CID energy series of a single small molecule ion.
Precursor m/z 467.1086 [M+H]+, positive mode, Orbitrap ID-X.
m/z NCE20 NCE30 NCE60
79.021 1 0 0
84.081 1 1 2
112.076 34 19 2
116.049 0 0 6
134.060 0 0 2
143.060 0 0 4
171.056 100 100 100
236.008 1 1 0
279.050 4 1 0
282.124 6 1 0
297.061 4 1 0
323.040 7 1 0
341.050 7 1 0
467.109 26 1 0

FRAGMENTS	171.056 C10H7N2O+, 112.076 C6H10NO+
FORMULA	C23H23BrN4O2
CLASS	Piperidines / N-acylpiperidines
NAME	N-(4-BROMO-2-METHYLPHENYL)-1-[1-(PYRIDIN-3-YL)-1H-PYRROLE-2-CARBONYL]PIPERIDINE-4-CARBOXAMIDE
SMILES	Cc1cc(Br)ccc1NC(=O)C1CCN(C(=O)c2cccn2-c2cccnc2)CC1
